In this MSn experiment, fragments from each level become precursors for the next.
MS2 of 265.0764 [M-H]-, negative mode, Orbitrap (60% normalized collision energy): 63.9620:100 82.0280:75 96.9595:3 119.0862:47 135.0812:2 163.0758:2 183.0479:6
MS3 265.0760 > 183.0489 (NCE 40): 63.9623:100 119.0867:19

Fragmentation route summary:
C11H13N4O2S- -(C2H2N4)-> C9H11O2S-
Top-ranked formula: C11H14N4O2S. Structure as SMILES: Cc1cc(C)c(S(=O)(=O)Nc2ncn[nH]2)c(C)c1. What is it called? 2,4,6-trimethyl-N-(1H-1,2,4-triazol-3-yl)benzene-1-sulfonamide.
